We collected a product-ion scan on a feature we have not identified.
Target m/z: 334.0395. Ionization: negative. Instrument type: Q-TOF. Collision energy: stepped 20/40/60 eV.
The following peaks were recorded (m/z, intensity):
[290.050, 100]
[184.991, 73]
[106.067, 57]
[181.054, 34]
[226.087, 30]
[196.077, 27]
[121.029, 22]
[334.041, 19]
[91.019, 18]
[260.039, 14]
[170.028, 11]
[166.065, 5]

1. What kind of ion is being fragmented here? [M-H]-
2. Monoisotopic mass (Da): 335.0464
3. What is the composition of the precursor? C15H12NO6S-
4. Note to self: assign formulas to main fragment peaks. 290.050 C14H12NO4S-; 184.991 C7H5O4S-; 106.067 C7H8N-
5. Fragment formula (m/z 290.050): C14H12NO4S-
6. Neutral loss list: CO2 (carbon dioxide) to 290.050
7. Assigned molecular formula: C15H13NO6S
8. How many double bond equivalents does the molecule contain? 10
9. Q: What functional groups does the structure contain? carboxylic acid; aniline nitrogen; sulfonamide; benzene ring
10. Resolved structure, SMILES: CN(c1ccccc1C(=O)O)S(=O)(=O)c1ccc2c(c1)OCO2
